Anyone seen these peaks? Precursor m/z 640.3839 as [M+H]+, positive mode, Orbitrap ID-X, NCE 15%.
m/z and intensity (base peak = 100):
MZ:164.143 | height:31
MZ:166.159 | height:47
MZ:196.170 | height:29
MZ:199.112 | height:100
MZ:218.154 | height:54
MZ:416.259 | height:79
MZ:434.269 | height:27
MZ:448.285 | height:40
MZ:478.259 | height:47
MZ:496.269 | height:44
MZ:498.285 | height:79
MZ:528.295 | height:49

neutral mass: 639.3771
precursor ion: C37H54NO8+
fragments: 528.295 C30H42NO7+, 498.285 C29H40NO6+, 496.269 C29H38NO6+, 478.259 C29H36NO5+, 218.154 C14H20NO+, 196.170 C12H22NO+, 166.159 C11H20N+, 164.143 C11H18N+
formula: C37H53NO8
rdbe: 12
class: Macrolides and analogues / Milbemycins
groups: lactone; alcohol
smiles: CC1C=CC=C2COC3C(O)C(C)=CC(C(=O)OC4CC(CC=C(C)C1)OC1(CC(=NOC)C(C)C(C(C)=CC(C)C)O1)C4)C23O
name: Moxidectin
